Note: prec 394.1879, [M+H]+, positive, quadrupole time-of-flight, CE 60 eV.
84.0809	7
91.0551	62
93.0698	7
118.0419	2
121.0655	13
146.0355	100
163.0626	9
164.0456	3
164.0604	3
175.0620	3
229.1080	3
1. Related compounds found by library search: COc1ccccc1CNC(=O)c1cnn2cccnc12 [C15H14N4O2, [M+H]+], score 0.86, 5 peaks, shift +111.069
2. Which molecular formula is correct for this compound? C21H23N5O3
3. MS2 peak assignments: 163.0626 C7H7N4O+; 146.0355 C7H4N3O+; 121.0655 C8H9O+; 93.0698 C7H9+; 91.0551 C7H7+
4. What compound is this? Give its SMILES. COc1ccccc1CC(=O)N1CCC(NC(=O)c2cn3cccnc3n2)CC1
